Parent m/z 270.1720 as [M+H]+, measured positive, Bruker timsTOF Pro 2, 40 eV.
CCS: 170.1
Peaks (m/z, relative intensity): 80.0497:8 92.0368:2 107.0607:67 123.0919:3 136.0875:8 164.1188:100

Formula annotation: C15H19N5. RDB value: 9. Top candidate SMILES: Cc1nc2c(c(NCc3ccc(N)nc3)n1)CCCC2.
